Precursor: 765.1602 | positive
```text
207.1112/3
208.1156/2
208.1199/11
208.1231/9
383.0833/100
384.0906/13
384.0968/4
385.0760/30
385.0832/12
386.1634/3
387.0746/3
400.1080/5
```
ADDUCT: [2M+H]+
NEUTRAL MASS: 382.0754
FORMULA: C17H19ClN2O4S
FRAGMENTS: 207.1112 C11H15N2O2+
SMILES: CCNC(=O)COc1ccc(N(C)S(=O)(=O)c2ccc(Cl)cc2)cc1
NAME: N-ethyl-2-[4-(N-methyl-4-chlorobenzenesulfonamido)phenoxy]acetamide
INSTRUMENT: Bruker timsTOF Pro 2
COLLISION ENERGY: 20 eV
